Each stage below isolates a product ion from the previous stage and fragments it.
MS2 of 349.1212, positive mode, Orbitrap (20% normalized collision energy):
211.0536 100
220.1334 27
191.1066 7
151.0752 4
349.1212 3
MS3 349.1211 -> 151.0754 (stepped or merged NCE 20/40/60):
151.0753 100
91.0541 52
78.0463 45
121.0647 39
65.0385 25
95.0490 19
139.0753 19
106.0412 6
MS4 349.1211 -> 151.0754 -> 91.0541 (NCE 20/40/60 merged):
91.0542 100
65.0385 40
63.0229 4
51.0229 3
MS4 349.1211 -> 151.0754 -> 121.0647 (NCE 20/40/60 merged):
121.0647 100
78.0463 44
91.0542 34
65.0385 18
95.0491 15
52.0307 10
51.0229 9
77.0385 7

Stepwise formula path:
C17H21N2O4S+ -(C8H10N2O2S)-> C9H11O2+ -(C2H4O2)-> C7H7+
C17H21N2O4S+ -(C8H10N2O2S)-> C9H11O2+ -(CH2O)-> C8H9O+
Precursor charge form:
[M+H]+
What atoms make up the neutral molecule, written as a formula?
C17H20N2O4S
Translate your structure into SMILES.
COc1cc(OC)ccc1C1CCCN1Cc1nc(C(=O)O)cs1
